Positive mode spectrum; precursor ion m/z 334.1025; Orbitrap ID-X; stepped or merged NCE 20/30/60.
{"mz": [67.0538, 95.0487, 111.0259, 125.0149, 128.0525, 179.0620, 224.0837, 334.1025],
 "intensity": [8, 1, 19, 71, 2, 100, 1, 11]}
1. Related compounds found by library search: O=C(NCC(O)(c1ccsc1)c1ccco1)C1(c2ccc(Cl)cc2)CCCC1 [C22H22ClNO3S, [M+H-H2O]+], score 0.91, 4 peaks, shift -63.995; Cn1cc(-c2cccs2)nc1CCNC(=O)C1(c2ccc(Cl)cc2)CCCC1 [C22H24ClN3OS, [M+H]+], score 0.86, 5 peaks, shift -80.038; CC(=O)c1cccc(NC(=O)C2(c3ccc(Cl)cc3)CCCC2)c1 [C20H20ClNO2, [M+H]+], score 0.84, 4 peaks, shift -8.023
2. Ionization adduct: [M+H]+
3. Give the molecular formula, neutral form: C18H20ClNOS
4. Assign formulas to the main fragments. 179.0620 C11H12Cl+; 125.0149 C7H6Cl+; 111.0259 C6H7S+
5. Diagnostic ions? 125.0149 = chlorobenzyl
6. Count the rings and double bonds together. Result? 9
7. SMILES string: O=C(NCCc1ccsc1)C1(c2ccc(Cl)cc2)CCCC1
